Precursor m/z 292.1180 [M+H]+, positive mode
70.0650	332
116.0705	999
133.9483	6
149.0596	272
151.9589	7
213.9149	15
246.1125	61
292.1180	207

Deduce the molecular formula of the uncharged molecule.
C15H17NO5
List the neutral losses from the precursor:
CH2O2 (formic acid (or H2O + CO)) to 246.1125
Functional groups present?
carboxylic acid, amide, benzene ring, pyrrolidine
Predicted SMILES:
O=C(O)C1CCCN1C(=O)Cc1ccc2c(c1)OCCO2
Instrument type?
Orbitrap ID-X
Collision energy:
20% (normalized)
